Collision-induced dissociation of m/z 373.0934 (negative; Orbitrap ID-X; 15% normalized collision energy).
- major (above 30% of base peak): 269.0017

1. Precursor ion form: [M+Cl]-
2. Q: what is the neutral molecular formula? C17H17F3N2O2
